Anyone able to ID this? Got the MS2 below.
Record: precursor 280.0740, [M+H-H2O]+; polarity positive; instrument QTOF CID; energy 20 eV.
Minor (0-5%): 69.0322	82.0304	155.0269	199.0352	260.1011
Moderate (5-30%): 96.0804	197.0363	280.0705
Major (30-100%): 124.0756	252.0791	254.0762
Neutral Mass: 297.0768
Precursor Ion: C14H15ClNO3+
Fragments: 252.0791 C13H15ClNO2+; 197.0363 C10H10ClO2+; 124.0756 C7H10NO+; 96.0804 C6H10N+; 69.0322 C4H5O+
Neutral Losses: CO (carbon monoxide) to 252.0791
Formula: C14H16ClNO4
Rdbe: 7
Groups: carboxylic acid, amide, benzene ring, aryl chloride
Smiles: O=C(CCCOc1ccccc1Cl)NC1(C(=O)O)CC1
